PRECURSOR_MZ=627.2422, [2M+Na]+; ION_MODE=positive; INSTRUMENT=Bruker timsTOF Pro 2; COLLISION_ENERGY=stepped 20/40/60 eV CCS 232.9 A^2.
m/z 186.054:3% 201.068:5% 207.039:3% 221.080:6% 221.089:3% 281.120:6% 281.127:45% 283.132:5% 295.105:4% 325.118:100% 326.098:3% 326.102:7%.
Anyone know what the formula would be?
C16H18N2O4
Suggested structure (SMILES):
c1ccc2c(c1)N1C(=O)CCC1(C(=O)O)N(CC(C)C)C2=O
